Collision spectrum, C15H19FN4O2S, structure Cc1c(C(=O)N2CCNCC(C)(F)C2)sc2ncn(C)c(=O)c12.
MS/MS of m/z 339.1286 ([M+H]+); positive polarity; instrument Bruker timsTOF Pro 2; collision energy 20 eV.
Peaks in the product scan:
mz,intensity
207.023,100
250.065,67
301.113,2
319.123,61
339.129,9
Collision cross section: 203.6
